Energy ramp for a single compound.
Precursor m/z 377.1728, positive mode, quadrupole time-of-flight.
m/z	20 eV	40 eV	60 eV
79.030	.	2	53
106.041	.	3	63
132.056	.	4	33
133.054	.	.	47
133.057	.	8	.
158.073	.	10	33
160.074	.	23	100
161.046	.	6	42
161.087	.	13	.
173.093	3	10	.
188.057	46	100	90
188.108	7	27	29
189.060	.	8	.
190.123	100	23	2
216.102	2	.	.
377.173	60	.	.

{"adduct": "[M+H]+", "fragments": "190.123 C12H16NO+; 188.108 C12H14NO+; 133.054 C8H7NO+; 79.030 C4H3N2+", "formula": "C20H20N6O2", "smiles": "COc1ccc2c(c1)C1(CC1)CN(C(=O)Nc1cnn(-c3ncccn3)c1)C2"}
